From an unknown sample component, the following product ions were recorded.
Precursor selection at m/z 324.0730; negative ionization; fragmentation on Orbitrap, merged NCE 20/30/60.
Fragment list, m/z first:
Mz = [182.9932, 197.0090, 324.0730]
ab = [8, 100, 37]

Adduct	[M-H]-
Formula	C12H15ClF3N3O2
Groups	amide; pyrazole; trifluoromethyl; aryl chloride
Smiles	Cc1c(Cl)c(C(F)(F)F)nn1CC(=O)NCC1CCCO1
